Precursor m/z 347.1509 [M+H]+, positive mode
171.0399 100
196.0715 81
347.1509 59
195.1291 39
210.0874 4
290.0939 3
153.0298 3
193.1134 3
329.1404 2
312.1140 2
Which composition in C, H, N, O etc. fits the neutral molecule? C17H19FN4O3. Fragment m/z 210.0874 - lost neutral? C8H8FN. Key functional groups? amide; aniline nitrogen; benzene ring; piperazine; pyrimidine; aryl fluoride. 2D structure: CC1CN(c2cccc(F)c2)CCN1C(=O)c1cn(C)c(=O)[nH]c1=O. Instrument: Orbitrap ID-X. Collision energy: NCE 20.
